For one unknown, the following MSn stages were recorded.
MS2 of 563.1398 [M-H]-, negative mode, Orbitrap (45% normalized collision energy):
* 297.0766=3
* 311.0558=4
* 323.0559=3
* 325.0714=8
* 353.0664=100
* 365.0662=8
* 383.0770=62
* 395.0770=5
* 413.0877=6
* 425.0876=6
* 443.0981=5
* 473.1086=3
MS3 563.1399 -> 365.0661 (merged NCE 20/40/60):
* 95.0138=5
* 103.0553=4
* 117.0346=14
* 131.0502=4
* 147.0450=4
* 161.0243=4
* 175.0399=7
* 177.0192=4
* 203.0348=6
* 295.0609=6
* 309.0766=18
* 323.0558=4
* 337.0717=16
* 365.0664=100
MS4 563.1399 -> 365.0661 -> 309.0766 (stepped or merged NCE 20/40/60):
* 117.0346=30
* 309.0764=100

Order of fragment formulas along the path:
C26H27O14- -(C6H14O7)-> C20H13O7- -(C2O2)-> C18H13O5-
Which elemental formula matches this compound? C26H28O14. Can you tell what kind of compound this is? Flavonoid glycosides. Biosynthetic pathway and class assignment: Shikimates and Phenylpropanoids / Flavonoids. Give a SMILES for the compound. O=c1cc(-c2ccc(O)cc2)oc2c(C3OC(CO)C(O)C(O)C3O)c(O)c(C3OCC(O)C(O)C3O)c(O)c12. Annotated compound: Vicenin-1. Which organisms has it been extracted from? Passiflora incarnata, Vicia faba, among others.
